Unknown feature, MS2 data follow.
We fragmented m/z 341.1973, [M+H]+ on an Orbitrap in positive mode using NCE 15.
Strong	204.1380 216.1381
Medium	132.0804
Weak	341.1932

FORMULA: C19H24N4O2
SMILES: CC(C)CC(=O)N1CCc2cc(CNC(=O)c3ccnn3C)ccc21
NAME: 1-METHYL-N-{[1-(3-METHYLBUTANOYL)-2,3-DIHYDRO-1H-INDOL-5-YL]METHYL}-1H-PYRAZOLE-5-CARBOXAMIDE
